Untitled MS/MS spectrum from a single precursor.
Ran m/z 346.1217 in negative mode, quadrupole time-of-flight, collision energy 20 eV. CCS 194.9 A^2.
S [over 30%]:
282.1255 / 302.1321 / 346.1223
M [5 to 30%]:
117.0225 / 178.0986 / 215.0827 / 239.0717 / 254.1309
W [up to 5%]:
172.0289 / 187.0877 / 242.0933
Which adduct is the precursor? [M-H]-. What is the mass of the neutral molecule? 347.1281. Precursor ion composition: C17H17FN3O4-. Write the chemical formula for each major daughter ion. 302.1321 C16H17FN3O2-; 178.0986 C9H12N3O-; 117.0225 C7H3NO-. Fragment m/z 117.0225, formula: C7H3NO-. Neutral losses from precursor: CO2 (carbon dioxide) to 302.1321. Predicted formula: C17H18FN3O4. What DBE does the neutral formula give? 10. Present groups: carboxylic acid, amide, benzene ring, aryl fluoride. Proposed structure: CC(C)C(NC(=O)c1ccc(C(=O)O)cc1F)c1nc(C2CC2)no1. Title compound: 4-{[1-(3-cyclopropyl-1,2,4-oxadiazol-5-yl)-2-methylpropyl]carbamoyl}-3-fluorobenzoic acid.
